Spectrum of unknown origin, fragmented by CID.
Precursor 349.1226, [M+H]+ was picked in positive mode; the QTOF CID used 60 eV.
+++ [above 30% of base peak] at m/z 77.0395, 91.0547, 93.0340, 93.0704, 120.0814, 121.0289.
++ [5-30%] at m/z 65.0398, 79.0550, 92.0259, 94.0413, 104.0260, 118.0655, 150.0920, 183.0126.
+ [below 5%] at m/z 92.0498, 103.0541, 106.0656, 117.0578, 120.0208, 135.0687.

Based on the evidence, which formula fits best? C17H20N2O4S. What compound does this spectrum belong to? 4-methanesulfonyl-N-[(4-methoxy-3,5-dimethylpyridin-2-yl)methyl]benzamide. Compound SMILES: COc1c(C)cnc(CNC(=O)c2ccc(S(C)(=O)=O)cc2)c1C.
